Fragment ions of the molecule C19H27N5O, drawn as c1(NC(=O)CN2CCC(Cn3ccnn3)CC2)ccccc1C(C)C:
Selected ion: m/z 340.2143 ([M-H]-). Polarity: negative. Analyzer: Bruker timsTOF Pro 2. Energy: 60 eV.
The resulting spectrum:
68.026 72
132.045 56
134.097 83
158.061 34
159.069 108
174.092 999
191.118 53
271.182 20
CCS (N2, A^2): 187.6
